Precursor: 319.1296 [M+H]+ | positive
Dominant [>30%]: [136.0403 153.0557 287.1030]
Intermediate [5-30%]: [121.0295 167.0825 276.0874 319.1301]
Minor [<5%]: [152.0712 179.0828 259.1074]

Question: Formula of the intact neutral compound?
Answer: C16H18N2O5
Question: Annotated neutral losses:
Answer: CH4O (methanol) to 287.1030
Question: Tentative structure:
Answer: c1(C(=O)OC)cc(CN(C)C(=O)c2ccc(O)nc2C)oc1C
Question: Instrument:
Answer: Bruker timsTOF Pro 2
Question: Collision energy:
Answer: 20 eV
Question: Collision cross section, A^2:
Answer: 169.3
